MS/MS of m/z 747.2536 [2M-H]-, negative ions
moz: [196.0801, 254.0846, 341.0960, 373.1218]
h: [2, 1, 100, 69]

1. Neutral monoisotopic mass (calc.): 374.1300
2. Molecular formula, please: C19H22N2O4S
3. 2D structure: COc1ccccc1-c1nc(C(=O)N2CCCC(CCC(=O)O)C2)cs1
4. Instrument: Bruker timsTOF Pro 2
5. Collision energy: 60 eV
6. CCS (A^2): 253.0
